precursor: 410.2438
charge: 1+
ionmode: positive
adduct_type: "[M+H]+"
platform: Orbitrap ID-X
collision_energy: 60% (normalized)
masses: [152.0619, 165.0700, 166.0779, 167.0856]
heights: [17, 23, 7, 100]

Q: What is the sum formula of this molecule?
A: C24H31N3O3
Q: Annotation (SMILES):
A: CCC(C)C(NC(=O)N1CCN(C(c2ccccc2)c2ccccc2)CC1)C(=O)O
